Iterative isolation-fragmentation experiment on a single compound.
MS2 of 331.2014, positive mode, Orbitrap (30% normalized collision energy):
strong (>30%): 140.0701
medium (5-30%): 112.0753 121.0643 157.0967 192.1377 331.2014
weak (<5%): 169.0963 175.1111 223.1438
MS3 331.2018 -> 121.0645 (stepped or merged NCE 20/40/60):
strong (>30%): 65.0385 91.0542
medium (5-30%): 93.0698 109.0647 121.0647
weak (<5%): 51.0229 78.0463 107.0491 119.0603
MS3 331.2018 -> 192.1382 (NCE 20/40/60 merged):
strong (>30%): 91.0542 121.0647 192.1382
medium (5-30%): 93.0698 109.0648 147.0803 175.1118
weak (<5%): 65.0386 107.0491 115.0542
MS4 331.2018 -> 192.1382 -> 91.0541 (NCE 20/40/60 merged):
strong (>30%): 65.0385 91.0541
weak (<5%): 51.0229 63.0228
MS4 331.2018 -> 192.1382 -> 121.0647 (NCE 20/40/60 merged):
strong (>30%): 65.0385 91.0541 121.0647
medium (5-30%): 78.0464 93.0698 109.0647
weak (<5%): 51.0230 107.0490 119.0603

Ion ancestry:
C19H27N2O3+ -(C11H18N2O2)-> C8H9O+
C19H27N2O3+ -(C7H9NO2)-> C12H18NO+ -(C5H11NO)-> C7H7+
C19H27N2O3+ -(C7H9NO2)-> C12H18NO+ -(C4H9N)-> C8H9O+
- Which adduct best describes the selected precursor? [M+H]+
- Give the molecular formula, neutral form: C19H26N2O3
- Predicted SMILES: COc1ccccc1CC1CCCN1C(=O)C1CCN(C)C(=O)C1
